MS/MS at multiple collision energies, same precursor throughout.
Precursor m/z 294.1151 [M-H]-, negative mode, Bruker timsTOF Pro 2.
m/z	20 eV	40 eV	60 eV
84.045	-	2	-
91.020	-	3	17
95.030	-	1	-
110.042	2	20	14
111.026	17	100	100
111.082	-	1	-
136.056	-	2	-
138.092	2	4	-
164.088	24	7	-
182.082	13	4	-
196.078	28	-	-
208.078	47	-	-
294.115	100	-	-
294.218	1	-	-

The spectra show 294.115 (C15H17FNO4-) as the strongest signal at low energy, with 111.026 (C6H4FO-) taking its place at high energy.
Q: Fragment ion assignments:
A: 208.078 C11H11FNO2-; 196.078 C10H11FNO2-; 182.082 C9H12NO3-; 164.088 C10H11FN-; 111.026 C6H4FO-
Q: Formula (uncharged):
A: C15H18FNO4
Q: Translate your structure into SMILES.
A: CC(C)(Oc1ccc(F)cc1)C(=O)NC1CC(C(=O)O)C1
